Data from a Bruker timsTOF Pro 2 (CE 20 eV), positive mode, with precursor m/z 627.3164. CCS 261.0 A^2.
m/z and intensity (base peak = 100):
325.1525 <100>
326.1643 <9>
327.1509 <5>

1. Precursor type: [2M+Na]+
2. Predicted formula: C17H22N2O3
